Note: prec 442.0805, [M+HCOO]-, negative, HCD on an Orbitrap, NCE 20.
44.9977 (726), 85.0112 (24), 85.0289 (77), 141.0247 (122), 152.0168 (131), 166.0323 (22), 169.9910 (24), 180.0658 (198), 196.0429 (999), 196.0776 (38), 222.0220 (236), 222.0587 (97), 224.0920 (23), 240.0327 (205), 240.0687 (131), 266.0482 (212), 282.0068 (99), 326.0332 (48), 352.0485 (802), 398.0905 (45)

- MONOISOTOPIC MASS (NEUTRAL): 397.0831
- Formulas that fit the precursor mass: C12H26Cl2NO7P (-0.2 ppm), C15H16ClF4N3O3 (+1.7 ppm), C17H19NO8S (-2.1 ppm), C19H13F2N5OS (+3.6 ppm); 92 CHNOPSFCl formulas within 5 ppm
- What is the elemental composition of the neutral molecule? C17H19NO8S
- Which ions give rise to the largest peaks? 352.0485 C15H14NO7S-; 266.0482 C12H12NO4S-; 240.0687 C11H14NO3S-; 240.0327 C10H10NO4S-; 222.0220 C10H8NO3S-; 196.0429 C9H10NO2S-; 152.0168 C7H6NOS-; 44.9977 CHO2-
- SMILES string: Cc1oc(=O)oc1COC(=O)C1=C(C2CCCO2)SC2C(C(C)O)C(=O)N12
- Name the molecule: Faropenem daloxate
